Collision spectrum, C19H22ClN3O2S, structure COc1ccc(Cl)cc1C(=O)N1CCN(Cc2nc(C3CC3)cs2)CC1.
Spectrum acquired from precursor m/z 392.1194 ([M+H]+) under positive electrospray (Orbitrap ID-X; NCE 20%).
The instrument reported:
138.037 36
169.005 23
212.047 3
267.090 36
392.119 100
